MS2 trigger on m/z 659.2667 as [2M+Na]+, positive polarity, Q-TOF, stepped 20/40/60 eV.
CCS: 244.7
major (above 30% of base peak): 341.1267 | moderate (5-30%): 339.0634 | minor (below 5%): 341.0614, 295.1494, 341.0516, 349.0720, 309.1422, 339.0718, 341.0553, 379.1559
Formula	C17H19FN2O3
